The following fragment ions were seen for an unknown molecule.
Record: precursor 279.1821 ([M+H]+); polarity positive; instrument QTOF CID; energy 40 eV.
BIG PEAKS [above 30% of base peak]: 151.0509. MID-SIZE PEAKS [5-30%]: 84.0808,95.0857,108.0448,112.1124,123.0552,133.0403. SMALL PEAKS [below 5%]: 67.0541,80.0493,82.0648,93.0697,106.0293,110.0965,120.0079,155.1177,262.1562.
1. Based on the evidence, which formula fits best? C14H22N4O2
2. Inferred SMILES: CC(N)C1CCCCN1C(=O)c1cc(C(N)=O)cn1C
